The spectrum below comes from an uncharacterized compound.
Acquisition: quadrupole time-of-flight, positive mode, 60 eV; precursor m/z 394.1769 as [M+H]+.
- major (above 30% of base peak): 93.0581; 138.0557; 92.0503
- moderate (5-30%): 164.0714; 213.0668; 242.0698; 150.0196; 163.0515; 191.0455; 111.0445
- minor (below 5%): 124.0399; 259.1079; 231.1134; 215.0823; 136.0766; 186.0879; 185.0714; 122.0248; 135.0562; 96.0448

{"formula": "C22H23N3O4", "name": "N-{4-methoxy-3-[(pyridin-3-yl)methoxy]phenyl}-4H,5H,6H,7H,8H-cyclohepta[d][1,2]oxazole-3-carboxamide", "smiles": "COc1ccc(NC(=O)c2noc3c2CCCCC3)cc1OCc1cccnc1"}
